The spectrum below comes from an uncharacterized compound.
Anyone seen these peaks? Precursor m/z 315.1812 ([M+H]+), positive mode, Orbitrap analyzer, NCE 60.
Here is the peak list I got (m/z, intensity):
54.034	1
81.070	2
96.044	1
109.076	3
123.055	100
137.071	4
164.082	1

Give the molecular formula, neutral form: C17H22N4O2
In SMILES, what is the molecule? Cc1cc(C(=O)N2CCCC(COc3ccncc3)C2)n(C)n1
